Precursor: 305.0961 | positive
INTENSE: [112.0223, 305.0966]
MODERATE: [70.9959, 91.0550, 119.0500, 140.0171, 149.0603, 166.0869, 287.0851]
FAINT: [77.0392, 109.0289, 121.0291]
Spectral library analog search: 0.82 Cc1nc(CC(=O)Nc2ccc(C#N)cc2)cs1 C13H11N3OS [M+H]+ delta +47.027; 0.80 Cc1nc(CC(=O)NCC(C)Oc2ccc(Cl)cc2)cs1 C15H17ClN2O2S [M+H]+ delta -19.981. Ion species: [M+H]+. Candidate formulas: C15H16N2O3S (+2.2 ppm), C18H12F4 (+4.3 ppm), C11H16N2O8 (-6.1 ppm), C17H17ClO3 (+7.2 ppm); 59 CHNOPSFCl formulas within 10 ppm. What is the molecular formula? C15H16N2O3S. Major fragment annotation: 287.0851 C15H15N2O2S+, 166.0869 C9H12NO2+, 140.0171 C6H6NOS+, 119.0500 C8H7O+, 112.0223 C5H6NS+. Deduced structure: Cc1nc(CC(=O)NCC2COc3ccccc3O2)cs1. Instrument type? Bruker timsTOF Pro 2. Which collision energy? 20/40/60 eV combined. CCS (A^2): 163.8.
